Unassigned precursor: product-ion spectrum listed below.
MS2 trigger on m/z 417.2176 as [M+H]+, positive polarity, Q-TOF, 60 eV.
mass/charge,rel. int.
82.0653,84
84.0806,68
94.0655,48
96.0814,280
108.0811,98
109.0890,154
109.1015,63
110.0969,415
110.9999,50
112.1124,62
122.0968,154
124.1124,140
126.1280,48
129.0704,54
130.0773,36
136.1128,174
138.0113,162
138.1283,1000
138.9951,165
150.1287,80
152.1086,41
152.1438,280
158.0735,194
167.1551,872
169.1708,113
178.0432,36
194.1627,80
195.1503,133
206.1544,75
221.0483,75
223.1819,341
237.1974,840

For [M+H]+ the neutral molecule weighs 417.2176 - 1.0073 = 416.2103.
Mass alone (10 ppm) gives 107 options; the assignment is C21H29ClN6O, error +2.9 ppm, RDBE 10.
Sub-formulas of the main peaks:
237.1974 C14H25N2O+, loss of C7H5ClN4
223.1819 C13H23N2O+, loss of C8H7ClN4
167.1551 C10H19N2+, loss of C11H11ClN4O
152.1438 C10H18N+, loss of C11H12ClN5O
138.1283 C9H16N+, loss of C12H14ClN5O
136.1128 C9H14N+, loss of C12H16ClN5O
122.0968 C8H12N+, loss of C13H18ClN5O
110.0969 C7H12N+, loss of C14H18ClN5O
96.0814 C6H10N+, loss of C15H20ClN5O
These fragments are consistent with 2-[5-(4-chlorophenyl)-2H-1,2,3,4-tetrazol-2-yl]-1-{9-methyl-2,9-diazaspiro[5.5]undecan-2-yl}butan-1-one, C21H29ClN6O (CCC(C(=O)N1CCCC2(CCN(C)CC2)C1)n1nnc(-c2ccc(Cl)cc2)n1).
